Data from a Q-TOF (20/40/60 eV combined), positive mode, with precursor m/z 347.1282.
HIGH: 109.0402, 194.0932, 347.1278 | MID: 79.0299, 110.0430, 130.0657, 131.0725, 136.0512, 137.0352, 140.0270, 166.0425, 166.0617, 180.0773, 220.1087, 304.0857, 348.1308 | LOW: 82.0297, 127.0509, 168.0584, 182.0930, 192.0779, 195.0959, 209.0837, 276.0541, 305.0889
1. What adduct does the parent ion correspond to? [M+H]+
2. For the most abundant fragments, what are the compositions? 194.0932 C9H12N3O2+; 137.0352 C6H5N2O2+; 109.0402 C5H5N2O+
3. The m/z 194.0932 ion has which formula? C9H12N3O2+
4. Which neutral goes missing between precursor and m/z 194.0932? C8H8ClN
5. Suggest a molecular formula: C17H19ClN4O2
6. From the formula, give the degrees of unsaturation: 10
7. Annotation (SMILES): c1(OC)cncc(C(=O)N2CCCN(c3ccccc3Cl)CC2)n1
